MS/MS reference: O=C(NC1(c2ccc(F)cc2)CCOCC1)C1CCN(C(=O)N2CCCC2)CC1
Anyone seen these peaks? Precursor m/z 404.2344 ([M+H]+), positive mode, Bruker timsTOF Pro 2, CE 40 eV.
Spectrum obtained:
84.0808 (14, C5H10N+), 98.0605 (100, C5H8NO+), 109.0453 (74, C7H6F+), 111.0924 (19, C6H11N2+), 112.0763 (86, C6H10NO+), 121.0453 (28, C8H6F+), 123.0609 (36, C8H8F+), 127.0874 (39, C6H11N2O+), 135.0609 (45, C9H8F+), 149.0768 (97, C10H10F+), 151.0564 (18, C9H8FO+), 155.0821 (72), 161.0771 (39, C11H10F+), 179.0873 (84, C11H12FO+), 209.1290 (31, C11H17N2O2+), 226.1563 (14)
Collision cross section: 191.2
